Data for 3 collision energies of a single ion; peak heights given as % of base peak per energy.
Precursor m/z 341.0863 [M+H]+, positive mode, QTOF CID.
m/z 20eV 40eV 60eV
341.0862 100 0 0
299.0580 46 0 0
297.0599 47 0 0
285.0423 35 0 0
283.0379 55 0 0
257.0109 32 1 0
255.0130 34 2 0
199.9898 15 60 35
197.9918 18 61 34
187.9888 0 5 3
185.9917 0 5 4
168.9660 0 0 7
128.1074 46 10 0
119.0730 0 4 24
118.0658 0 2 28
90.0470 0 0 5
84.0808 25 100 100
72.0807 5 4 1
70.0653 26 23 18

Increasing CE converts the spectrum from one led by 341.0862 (C15H22BrN2O2+) to one led by 84.0808 (C5H10N+).
{"formula": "C15H21BrN2O2", "smiles": "c1(C)cc(Br)ccc1NC(=O)CN(CCCO)C1CC1", "name": "N-(4-bromo-2-methylphenyl)-2-[cyclopropyl(3-hydroxypropyl)amino]acetamide"}
